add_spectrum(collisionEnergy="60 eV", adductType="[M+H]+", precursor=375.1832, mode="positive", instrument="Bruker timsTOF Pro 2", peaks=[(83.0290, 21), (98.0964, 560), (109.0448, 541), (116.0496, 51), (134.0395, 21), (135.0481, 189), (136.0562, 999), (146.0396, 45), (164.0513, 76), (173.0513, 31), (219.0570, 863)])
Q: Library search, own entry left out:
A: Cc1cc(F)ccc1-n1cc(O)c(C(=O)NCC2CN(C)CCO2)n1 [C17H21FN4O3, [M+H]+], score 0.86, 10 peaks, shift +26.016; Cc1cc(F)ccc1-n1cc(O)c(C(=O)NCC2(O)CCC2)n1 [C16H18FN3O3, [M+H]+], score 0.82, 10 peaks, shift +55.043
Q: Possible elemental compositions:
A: C20H27N2O3P (0.0 ppm), C19H23FN4O3 (+1.3 ppm), C15H28F2O8 (+1.9 ppm), C15H31FO7S (-4.1 ppm); 80 CHNOPSFCl formulas within 10 ppm
Q: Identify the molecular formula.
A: C19H23FN4O3
Q: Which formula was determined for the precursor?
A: C19H24FN4O3+
Q: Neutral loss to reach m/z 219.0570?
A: C8H16N2O
Q: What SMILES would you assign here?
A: N1(C(C)=O)CCC(CNC(=O)c2nn(-c3ccc(F)cc3C)cc2O)CC1
